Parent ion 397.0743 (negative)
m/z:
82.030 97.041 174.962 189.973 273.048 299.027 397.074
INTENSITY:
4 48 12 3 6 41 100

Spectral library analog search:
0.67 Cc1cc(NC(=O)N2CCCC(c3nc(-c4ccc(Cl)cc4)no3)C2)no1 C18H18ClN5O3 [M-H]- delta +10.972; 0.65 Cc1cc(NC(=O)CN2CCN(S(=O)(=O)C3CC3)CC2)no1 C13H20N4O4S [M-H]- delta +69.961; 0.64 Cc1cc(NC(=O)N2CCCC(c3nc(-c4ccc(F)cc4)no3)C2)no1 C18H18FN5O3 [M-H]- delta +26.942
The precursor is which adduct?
[M-H]-
How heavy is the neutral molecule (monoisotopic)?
398.0816
What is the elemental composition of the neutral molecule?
C16H19ClN4O4S
What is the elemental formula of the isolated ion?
C16H18ClN4O4S-
Top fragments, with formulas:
299.027 C12H12ClN2O3S-, 174.962 C6H4ClO2S-, 97.041 C4H5N2O-
What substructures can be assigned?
amide, tertiary amine, sulfonamide, benzene ring, piperazine, aryl chloride
What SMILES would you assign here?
Cc1cc(NC(=O)CN2CCN(S(=O)(=O)c3ccc(Cl)cc3)CC2)no1
MS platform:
Bruker timsTOF Pro 2
CE:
20 eV
Collision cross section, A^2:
184.7
